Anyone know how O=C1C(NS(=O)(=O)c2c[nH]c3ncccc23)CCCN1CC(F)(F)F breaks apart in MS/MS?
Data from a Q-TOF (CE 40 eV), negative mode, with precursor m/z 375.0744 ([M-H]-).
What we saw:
m/z | Intensity
:--- | :---
116.038 | 0.10
117.046 | 1.00
132.033 | 0.05
180.000 | 0.06
Ion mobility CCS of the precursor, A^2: 169.8
